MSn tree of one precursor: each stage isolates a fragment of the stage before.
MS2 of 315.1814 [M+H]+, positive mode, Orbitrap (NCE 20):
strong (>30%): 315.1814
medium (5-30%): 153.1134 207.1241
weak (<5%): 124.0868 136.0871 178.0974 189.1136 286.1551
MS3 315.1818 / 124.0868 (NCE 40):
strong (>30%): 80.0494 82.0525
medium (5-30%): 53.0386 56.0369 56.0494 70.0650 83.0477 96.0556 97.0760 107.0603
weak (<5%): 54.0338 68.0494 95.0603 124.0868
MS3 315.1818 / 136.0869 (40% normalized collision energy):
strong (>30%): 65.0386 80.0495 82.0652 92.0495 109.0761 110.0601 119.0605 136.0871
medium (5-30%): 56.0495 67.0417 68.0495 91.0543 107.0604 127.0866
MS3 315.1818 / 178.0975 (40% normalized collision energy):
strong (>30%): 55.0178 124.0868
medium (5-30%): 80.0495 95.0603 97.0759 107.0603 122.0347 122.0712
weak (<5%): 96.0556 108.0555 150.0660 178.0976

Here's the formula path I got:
C17H23N4O2+, minus C11H13NO2 gives C6H10N3+
C17H23N4O2+, minus C10H13NO2 gives C7H10N3+
C17H23N4O2+, minus C8H11NO gives C9H12N3O+
Molecular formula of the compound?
C17H22N4O2
Candidate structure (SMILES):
Cc1cccc(OCCC(=O)Nc2cn[nH]c2C2CCNC2)c1
